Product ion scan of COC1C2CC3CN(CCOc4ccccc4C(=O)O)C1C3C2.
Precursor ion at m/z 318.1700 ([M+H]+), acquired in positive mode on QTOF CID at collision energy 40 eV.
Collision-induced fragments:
MAJOR (30-100%): m/z 94.0657,105.0705 [C8H9+],180.1389 [C11H18NO+],214.0869 [C13H12NO2+],286.1442 [C17H20NO3+]
MODERATE (5-30%): m/z 96.0814,121.0292 [C7H5O2+],148.1126 [C10H14N+]
CCS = 168.4
